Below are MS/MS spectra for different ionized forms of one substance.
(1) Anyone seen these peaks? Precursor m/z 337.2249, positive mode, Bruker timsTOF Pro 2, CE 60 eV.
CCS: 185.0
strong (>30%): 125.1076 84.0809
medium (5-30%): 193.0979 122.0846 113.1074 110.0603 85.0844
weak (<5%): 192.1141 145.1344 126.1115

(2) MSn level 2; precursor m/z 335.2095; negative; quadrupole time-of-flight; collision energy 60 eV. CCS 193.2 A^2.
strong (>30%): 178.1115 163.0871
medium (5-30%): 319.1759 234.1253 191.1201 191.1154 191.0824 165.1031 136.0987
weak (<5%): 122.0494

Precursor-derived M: 336.2176 from 337.2249 as [M+H]+, 336.2168 from 335.2095 as [M-H]-.
So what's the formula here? C17H28N4O3. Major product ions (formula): from the [M+H]+ precursor, 193.0979 C10H13N2O2+, 125.1076 C7H13N2+, 122.0846 C7H10N2+, 110.0603 C6H8NO+, 84.0809 C5H10N+. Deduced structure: COCCN1CCN(C(=O)c2c(C)nc(C(C)(C)C)[nH]c2=O)CC1.
